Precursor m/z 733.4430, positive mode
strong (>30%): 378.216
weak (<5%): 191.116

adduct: [2M+Na]+
formula: C21H29N3O2
smiles: O=C(NC(Cc1ccccc1)C1CC1)N1CCCN(C(=O)C2CC2)CC1
instrument: Bruker timsTOF Pro 2
collision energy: stepped 20/40/60 eV
ccs: 265.3
